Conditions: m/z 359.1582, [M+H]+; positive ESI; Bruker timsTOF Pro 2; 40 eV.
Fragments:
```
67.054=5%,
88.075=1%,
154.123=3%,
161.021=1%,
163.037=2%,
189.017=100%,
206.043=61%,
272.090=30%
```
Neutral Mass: 358.1504
Precursor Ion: C17H22F3N2O3+
Formula: C17H21F3N2O3
Rdbe: 7
Name: N-[(1R,2S)-2-(3-hydroxypyrrolidin-1-yl)cyclopentyl]-4-(trifluoromethoxy)benzamide
Smiles: O=C(NC1CCCC1N1CCC(O)C1)c1ccc(OC(F)(F)F)cc1
